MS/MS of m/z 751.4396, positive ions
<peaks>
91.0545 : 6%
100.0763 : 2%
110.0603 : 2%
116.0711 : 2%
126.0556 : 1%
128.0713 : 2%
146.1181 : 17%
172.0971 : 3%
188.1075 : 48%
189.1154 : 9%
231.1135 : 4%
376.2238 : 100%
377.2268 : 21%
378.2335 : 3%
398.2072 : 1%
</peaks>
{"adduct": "[2M+H]+", "neutral_mass": "375.2158", "formula": "C20H29N3O4", "fragments": "376.2238 C20H30N3O4+, 231.1135 C13H15N2O2+, 188.1075 C12H14NO+, 146.1181 C7H16NO2+, 91.0545 C7H7+", "diagnostic_ions": "91.0545 = benzyl/tropylium", "rdbe": "8", "smiles": "CCOCC1CN(C(=O)NC2CC(=O)N(Cc3ccccc3)C2C)CCO1", "instrument": "Bruker timsTOF Pro 2", "collision_energy": "stepped 20/40/60 eV", "ccs": "269.2"}
